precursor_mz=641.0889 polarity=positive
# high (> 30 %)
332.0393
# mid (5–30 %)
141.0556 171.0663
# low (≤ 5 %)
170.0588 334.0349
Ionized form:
[2M+Na]+
State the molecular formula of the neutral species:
C14H15NO3S2
Putative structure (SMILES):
Cc1ccc(S(=O)(=O)N2c3ccccc3CC2CO)s1
MS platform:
Bruker timsTOF Pro 2
Collision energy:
stepped 20/40/60 eV
Collision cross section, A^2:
234.1
